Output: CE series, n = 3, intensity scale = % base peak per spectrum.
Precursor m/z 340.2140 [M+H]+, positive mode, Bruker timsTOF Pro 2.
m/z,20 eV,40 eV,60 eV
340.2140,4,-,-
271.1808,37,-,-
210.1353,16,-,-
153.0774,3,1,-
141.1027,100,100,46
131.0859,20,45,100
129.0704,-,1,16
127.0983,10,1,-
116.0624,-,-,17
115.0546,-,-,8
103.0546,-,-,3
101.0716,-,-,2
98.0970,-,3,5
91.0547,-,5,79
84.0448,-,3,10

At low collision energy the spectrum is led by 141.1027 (C7H13N2O+); at high energy, 131.0859 (C10H11+) takes over.
Assigned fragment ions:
271.1808 C17H23N2O+; 210.1353 C9H16N5O+; 141.1027 C7H13N2O+; 131.0859 C10H11+; 129.0704 C10H9+; 116.0624 C9H8+; 91.0547 C7H7+; 84.0448 C4H6NO+
Best-fit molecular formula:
C19H25N5O
Canonical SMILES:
CC(Cn1cncn1)NC(=O)N(C1CC1)C1CCCc2ccccc21
